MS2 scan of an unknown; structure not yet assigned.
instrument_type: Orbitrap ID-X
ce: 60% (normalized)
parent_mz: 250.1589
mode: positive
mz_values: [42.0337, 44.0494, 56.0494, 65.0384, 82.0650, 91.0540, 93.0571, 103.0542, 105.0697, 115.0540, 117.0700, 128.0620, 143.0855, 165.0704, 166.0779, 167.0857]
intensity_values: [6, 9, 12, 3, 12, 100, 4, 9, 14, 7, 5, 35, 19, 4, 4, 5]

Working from [M+H-H2O]+: M = 250.1589 + 17.0033 = 267.1622 Da.
Formula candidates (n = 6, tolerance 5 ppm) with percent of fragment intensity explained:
C18H21NO -0.5 ppm, 100%
C8H19F2N7O +1.0 ppm, 47%
C15H22FNO2 -4.7 ppm, 95%
Preferred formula C18H21NO -- -0.5 ppm, RDBE 9, strongest fragment support.
My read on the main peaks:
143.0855 C11H11+, loss of C7H9N
128.0620 C10H8+, loss of C8H12N
115.0540 C9H7+, loss of C9H13N
105.0697 C8H9+, loss of C10H11N
103.0542 C8H7+, loss of C10H13N
91.0540 C7H7+, loss of C11H13N
82.0650 C5H8N+, loss of C13H12
56.0494 C3H6N+, loss of C15H14
44.0494 C2H6N+, loss of C16H14
Structural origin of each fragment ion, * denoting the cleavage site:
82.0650 *C1CCNCC1
So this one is Azacyclonol, C18H21NO, with SMILES c1ccccc1C(O)(c1ccccc1)C1CCNCC1.
What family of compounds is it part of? Benzenoids > Benzene and substituted derivatives > Diphenylmethanes
